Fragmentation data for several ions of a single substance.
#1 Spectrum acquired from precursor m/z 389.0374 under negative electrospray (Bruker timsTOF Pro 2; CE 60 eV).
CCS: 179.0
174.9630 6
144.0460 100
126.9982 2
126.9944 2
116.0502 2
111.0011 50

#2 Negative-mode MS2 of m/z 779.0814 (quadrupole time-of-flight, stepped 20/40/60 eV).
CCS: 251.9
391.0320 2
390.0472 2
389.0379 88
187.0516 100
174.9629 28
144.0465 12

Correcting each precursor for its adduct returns 390.0447 from 389.0374 as [M-H]-; 390.0443 from 779.0814 as [2M-H]-.
formula: C18H15ClN2O4S
fragments: from the [M-H]- precursor, 174.9630 C6H4ClO2S-, 144.0460 C9H6NO-, 111.0011 C6H4Cl-
smiles: O=C(NCCS(=O)(=O)c1ccc(Cl)cc1)c1cc2ccccc2c(=O)[nH]1
